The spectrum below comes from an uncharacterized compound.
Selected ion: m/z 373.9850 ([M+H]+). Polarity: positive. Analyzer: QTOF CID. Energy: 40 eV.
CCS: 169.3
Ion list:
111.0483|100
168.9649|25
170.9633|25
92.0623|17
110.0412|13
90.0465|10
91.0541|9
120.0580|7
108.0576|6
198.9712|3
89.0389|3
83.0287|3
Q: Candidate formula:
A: C14H13BrFNO3S
Q: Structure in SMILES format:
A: O(C)c1cc(C)c(Br)cc1S(=O)(=O)Nc1ccc(F)cc1
Q: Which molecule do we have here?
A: 5-bromo-N-(4-fluorophenyl)-2-methoxy-4-methylbenzene-1-sulfonamide
